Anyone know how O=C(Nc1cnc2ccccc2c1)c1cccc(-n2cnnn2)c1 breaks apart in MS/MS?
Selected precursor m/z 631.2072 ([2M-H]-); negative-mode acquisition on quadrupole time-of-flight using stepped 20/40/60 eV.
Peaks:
TALL [>30%]:
287.0941 315.0999 [C17H11N6O-]
MEDIUM [5-30%]:
117.0450 288.0899
SHORT [<5%]:
116.0368
CCS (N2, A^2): 236.2
